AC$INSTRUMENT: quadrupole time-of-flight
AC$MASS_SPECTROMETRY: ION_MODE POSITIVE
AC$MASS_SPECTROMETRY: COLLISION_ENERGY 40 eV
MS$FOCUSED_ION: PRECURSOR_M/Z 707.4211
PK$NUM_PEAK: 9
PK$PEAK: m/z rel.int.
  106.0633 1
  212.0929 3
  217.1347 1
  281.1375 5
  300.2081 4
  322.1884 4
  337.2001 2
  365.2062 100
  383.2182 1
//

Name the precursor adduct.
[2M+Na]+
Suggest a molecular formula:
C18H26N6O
Structure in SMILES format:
CC(C(=O)N1CCN(c2ccccc2)CC1)n1nnnc1C(C)(C)C
